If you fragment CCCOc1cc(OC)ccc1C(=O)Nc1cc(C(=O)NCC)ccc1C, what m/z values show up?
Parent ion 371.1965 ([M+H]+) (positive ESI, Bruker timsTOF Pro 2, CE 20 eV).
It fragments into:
**+++ [over 30%]** 193.0864, 326.1392, 371.1977
**++ [5 to 30%]** 151.0397, 284.0928, 329.1509
**+ [up to 5%]** 165.0918, 179.1186
